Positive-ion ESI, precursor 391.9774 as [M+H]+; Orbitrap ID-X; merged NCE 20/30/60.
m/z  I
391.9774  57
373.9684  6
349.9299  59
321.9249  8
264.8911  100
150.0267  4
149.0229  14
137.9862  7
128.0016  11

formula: C11H11ClIN5O
smiles: CCCn1nnc(NC(=O)c2cc(I)ccc2Cl)n1
